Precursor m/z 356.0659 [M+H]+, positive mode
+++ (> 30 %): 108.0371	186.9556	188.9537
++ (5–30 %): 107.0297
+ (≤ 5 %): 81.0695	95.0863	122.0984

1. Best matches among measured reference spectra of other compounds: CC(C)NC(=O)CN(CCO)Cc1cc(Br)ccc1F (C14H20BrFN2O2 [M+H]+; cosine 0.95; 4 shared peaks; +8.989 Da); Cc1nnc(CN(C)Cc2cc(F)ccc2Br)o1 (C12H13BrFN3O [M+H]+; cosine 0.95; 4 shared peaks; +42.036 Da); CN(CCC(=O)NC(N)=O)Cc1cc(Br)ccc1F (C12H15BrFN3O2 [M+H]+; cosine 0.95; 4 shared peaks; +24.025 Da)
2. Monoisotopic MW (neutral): 355.0583
3. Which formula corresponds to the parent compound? C16H19BrFNO2
4. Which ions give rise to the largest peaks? 186.9556 C7H5BrF+; 108.0371 C7H5F+; 107.0297 C7H4F+
5. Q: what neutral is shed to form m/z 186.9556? C9H15NO2
6. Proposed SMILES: O=C(O)C1CC2CCCCC2N1Cc1ccc(Br)cc1F
7. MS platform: Bruker timsTOF Pro 2
8. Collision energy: 60 eV
9. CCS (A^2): 169.2
